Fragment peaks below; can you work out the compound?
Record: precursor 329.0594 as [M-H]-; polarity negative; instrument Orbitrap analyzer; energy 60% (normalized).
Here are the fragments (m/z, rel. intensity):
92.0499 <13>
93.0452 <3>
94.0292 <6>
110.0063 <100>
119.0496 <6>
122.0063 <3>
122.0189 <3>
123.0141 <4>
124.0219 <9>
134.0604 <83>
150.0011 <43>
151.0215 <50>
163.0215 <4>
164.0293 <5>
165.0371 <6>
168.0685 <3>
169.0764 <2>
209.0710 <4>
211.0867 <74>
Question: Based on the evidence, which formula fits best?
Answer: C16H14N2O4S
Question: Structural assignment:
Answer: CC(=O)c1ccc(NC(=O)CSc2ncccc2C(=O)O)cc1
